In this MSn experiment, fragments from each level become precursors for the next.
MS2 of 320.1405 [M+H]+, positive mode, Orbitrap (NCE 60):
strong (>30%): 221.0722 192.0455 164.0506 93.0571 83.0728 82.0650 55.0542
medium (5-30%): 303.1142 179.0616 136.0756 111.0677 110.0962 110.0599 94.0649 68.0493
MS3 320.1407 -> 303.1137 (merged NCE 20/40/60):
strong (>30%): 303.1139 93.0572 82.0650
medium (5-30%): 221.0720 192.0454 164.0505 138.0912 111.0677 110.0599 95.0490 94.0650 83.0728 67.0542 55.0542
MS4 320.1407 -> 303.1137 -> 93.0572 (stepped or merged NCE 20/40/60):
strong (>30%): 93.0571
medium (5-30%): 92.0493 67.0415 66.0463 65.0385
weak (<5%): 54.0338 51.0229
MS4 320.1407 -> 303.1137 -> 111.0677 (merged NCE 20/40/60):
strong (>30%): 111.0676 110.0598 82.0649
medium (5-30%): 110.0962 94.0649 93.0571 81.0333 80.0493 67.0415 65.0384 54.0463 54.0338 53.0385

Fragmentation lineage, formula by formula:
C16H19FN3O3+ -(H3N)-> C16H16FN2O3+ -(C10H9FNO3)-> C6H7N+
C16H19FN3O3+ -(H3N)-> C16H16FN2O3+ -(C10H7FNO2)-> C6H9NO+
Formula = C16H18FN3O3
Smiles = NC(=O)C1CCN(C2CC(=O)N(c3cccc(F)c3)C2=O)CC1
